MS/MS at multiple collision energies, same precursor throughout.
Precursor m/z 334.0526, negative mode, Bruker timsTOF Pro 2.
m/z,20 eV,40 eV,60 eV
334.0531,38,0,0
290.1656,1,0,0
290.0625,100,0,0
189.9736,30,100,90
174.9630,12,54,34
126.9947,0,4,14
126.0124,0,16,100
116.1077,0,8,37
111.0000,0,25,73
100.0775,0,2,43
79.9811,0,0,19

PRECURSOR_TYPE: [M-H]-. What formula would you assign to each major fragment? 290.0625 C12H17ClNO3S-; 189.9736 C6H5ClNO2S-; 174.9630 C6H4ClO2S-; 126.9947 C6H4ClO-; 116.1077 C6H14NO-; 111.0000 C6H4Cl-; 100.0775 C5H10NO-; 79.9811 H2NO2S-. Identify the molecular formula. C13H18ClNO5S. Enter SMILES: CC(C)C(C)(O)CNS(=O)(=O)c1cc(Cl)cc(C(=O)O)c1.
